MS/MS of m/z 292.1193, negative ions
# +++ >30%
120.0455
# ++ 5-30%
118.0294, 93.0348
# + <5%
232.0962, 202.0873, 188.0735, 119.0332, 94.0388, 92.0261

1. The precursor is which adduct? [M-H]-
2. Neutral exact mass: 293.1263
3. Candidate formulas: C15H19NO5 (+0.9 ppm), C8H16F5N5O (-3.2 ppm), C6H18F3N7OS (+6.9 ppm), C13H16FN5O2 (-7.6 ppm), C11H20F5NS (+9.9 ppm); 23 CHNOPSFCl formulas within 10 ppm
4. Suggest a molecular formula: C15H19NO5
5. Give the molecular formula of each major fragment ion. 120.0455 C7H6NO-, 118.0294 C7H4NO-, 93.0348 C6H5O-
6. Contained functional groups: carboxylic acid, amide, methoxy, benzene ring
7. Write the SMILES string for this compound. COc1ccc(C(NC(=O)C2CCCOC2)C(=O)O)cc1
8. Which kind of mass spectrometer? Bruker timsTOF Pro 2
9. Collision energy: 60 eV
10. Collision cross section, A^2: 188.7
